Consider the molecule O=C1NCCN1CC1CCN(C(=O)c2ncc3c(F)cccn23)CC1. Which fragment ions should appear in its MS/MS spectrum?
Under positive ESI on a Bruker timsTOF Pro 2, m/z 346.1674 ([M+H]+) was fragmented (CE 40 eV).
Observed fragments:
87.055 [6][C3H7N2O+] 99.056 [100][C4H7N2O+] 135.036 [16][C7H4FN2+] 137.051 [6][C7H6FN2+] 163.031 [43][C8H4FN2O+] 167.118 [6][C9H15N2O+] 210.124 [20][C10H16N3O2+].
